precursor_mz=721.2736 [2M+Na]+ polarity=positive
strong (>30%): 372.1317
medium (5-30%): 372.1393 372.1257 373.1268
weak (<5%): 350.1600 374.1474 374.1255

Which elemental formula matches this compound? C20H19N3O3. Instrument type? Bruker timsTOF Pro 2. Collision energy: 20 eV. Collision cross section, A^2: 252.5.
